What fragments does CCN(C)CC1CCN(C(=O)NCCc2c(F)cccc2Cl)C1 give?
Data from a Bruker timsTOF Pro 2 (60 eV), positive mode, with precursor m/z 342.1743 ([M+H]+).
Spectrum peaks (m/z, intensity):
m/e | int | ion
72.0816 | 100 | C4H10N+
75.0229 | 4 | C6H3+
82.0658 | 3 | C5H8N+
83.0500 | 3 | C5H7O+
84.0815 | 52 | C5H10N+
96.0819 | 2 | C6H10N+
98.0962 | 2 | C6H12N+
101.0392 | 30 | 
102.0461 | 17 | 
112.1123 | 5 | C7H14N+
121.0454 | 21 | C8H6F+
122.0527 | 5 | C8H7F+
129.0445 | 3 | 
137.0156 | 23 | C8H6Cl+
157.0220 | 37 | C8H7ClF+
169.1351 | 2 | C9H17N2O+
